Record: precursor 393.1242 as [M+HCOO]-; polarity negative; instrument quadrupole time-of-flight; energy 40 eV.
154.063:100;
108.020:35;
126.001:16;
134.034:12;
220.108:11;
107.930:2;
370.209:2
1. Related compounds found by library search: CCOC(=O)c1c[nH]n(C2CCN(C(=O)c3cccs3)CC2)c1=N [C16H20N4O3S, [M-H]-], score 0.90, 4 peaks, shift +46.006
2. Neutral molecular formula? C16H20N4O3S
3. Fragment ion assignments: 154.063 C6H8N3O2-; 126.001 C5H4NOS-; 108.020 C4H2N3O-
4. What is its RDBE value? 9
5. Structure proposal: CCOC(=O)c1c[nH]n(C2CCN(C(=O)c3ccsc3)CC2)c1=N
